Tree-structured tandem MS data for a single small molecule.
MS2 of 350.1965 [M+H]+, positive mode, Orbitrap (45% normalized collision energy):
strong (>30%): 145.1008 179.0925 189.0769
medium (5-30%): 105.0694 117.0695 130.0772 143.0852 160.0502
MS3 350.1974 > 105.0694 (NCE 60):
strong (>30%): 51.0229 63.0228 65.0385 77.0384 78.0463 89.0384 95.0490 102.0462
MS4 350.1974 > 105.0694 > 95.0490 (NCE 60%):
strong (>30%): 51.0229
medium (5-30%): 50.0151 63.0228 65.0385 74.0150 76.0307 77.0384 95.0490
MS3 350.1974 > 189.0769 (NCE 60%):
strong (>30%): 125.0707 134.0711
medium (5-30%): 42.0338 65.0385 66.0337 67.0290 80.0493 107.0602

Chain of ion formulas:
C20H24N5O+ -(C12H15N5O)-> C8H9+
C20H24N5O+ -(C11H15N)-> C9H9N4O+
- Elemental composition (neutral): C20H23N5O
- Identify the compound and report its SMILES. Cc1cc(C)n2nc(CC(=O)N3CCCC3c3ccccc3C)nc2n1
